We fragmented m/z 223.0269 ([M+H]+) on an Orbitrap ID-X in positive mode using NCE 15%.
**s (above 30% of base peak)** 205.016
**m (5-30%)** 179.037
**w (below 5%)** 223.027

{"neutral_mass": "222.0196", "candidate_formulas": "C10H7ClN2O2 (+0.1 ppm), C7H10O6S (-0.8 ppm), C7H11Cl2F3 (+2.9 ppm), C5H8Cl2N6 (+3.9 ppm); 10 CHNOPSFCl formulas within 5 ppm", "formula": "C10H7ClN2O2", "precursor_ion": "C10H8ClN2O2+", "fragments": "205.016 C10H6ClN2O+; 179.037 C9H8ClN2+", "smiles": "O=C(O)c1cccn1-c1ncccc1Cl"}
